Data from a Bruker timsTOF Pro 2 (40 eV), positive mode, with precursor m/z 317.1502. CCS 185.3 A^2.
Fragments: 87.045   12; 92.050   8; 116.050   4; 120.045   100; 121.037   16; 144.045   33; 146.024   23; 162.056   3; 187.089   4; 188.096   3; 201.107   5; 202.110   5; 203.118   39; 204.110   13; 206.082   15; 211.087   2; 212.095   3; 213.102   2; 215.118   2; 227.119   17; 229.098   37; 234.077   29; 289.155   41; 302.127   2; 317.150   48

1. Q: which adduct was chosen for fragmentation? [M+H]+
2. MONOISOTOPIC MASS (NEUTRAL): 316.1423
3. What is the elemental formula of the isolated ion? C17H21N2O4+
4. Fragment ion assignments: 289.155 C16H21N2O3+; 203.118 C12H15N2O+; 120.045 C7H6NO+
5. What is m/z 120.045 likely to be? C7H6NO+
6. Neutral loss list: CO (carbon monoxide) to 289.155
7. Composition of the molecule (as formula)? C17H20N2O4
8. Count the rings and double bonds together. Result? 9
9. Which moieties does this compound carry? amide, benzene ring
10. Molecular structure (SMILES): CC(C)c1cnc(-c2ccc(NC(=O)C3COCCO3)cc2)o1
11. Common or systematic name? N-{4-[5-(propan-2-yl)-1,3-oxazol-2-yl]phenyl}-1,4-dioxane-2-carboxamide
